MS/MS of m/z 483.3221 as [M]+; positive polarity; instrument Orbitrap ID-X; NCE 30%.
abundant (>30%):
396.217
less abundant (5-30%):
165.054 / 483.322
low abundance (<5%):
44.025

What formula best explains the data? C29H43N2O4+
What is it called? Otilonium
Structure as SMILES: CCCCCCCCOc1ccccc1C(=O)Nc1ccc(C(=O)OCC[N+](C)(CC)CC)cc1
